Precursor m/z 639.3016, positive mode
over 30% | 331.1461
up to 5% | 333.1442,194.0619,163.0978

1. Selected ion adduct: [2M+Na]+
2. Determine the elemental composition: C16H24N2O2S
3. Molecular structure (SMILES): C1CC(C)CCN1C(=O)CSCc1noc2c1CCCC2
4. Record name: 1-(4-methylpiperidin-1-yl)-2-{[(4,5,6,7-tetrahydro-1,2-benzoxazol-3-yl)methyl]sulfanyl}ethan-1-one
5. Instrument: Bruker timsTOF Pro 2
6. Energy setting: stepped 20/40/60 eV
7. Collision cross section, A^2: 257.2
